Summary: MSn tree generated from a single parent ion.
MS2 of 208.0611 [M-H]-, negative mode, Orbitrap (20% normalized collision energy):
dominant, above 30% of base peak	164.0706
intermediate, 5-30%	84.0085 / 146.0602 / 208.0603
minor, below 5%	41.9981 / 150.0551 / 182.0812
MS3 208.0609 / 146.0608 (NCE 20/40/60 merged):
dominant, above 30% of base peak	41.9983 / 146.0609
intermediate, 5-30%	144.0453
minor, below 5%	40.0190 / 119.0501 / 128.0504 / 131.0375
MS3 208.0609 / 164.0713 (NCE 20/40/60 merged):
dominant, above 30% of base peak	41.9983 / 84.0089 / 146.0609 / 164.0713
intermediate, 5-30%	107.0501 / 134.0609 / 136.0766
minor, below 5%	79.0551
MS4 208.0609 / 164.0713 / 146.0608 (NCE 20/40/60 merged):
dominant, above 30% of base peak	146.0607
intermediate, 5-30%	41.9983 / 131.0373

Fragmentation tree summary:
C10H10NO4-, minus CH2O3 gives C9H8NO-
C10H10NO4-, minus CO2 gives C9H10NO2-, minus H2O gives C9H8NO-
Predicted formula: C10H11NO4. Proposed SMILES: O=C(O)CN1C(=O)C2CC=CCC2C1=O.
